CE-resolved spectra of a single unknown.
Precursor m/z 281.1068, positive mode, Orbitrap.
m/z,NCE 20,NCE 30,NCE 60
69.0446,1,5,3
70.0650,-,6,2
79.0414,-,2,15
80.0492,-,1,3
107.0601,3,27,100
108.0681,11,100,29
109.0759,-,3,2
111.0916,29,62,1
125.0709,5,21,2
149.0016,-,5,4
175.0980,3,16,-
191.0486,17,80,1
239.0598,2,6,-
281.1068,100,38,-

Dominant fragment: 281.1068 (C12H17N4O2S+) at low energy, 107.0601 (C6H7N2+) at high energy.
1. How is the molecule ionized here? [M+H]+
2. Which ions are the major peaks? 111.0916 C6H11N2+; 108.0681 C6H8N2+; 107.0601 C6H7N2+; 79.0414 C5H5N+
3. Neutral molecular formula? C12H16N4O2S
4. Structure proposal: CC(C)n1cnc(S(=O)(=O)N(C)c2cccnc2)c1
